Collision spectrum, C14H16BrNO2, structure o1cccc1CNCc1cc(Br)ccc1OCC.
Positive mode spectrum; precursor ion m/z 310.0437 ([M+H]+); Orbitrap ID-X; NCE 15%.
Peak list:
mz,intensity
81.0331,755
109.0645,30
134.0724,58
212.9910,999
293.0178,96
310.0410,145
